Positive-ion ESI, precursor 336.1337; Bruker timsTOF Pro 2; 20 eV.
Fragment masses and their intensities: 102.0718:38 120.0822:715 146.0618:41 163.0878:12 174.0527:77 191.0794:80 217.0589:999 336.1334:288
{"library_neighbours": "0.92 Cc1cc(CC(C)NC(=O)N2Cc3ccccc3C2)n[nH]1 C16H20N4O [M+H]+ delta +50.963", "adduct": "[M+H]+", "candidate_formulas": "C14H17F4N3O2 (+2.2 ppm), C11H18FN5O6 (+6.9 ppm), C13H23FN3O2PS (+9.4 ppm); 59 CHNOPSFCl formulas within 10 ppm", "formula": "C14H17F4N3O2", "precursor_ion": "C14H18F4N3O2+", "rdbe": "6", "smiles": "O=C(NCCc1cccc(C(F)(F)F)n1)N1CC(F)CC1CO"}
